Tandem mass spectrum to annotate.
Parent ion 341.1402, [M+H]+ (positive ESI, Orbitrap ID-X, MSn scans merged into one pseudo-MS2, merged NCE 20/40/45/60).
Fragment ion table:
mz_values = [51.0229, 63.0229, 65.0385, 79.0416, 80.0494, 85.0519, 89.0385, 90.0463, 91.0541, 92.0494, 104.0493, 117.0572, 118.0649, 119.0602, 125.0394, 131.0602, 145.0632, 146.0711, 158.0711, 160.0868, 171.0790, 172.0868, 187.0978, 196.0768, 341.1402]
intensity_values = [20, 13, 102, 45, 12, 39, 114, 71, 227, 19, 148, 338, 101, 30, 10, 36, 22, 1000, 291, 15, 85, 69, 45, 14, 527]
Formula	C18H17FN4O2
Smiles	O=C(COc1ccc(F)cc1)NCCn1cc(-c2ccncc2)cn1
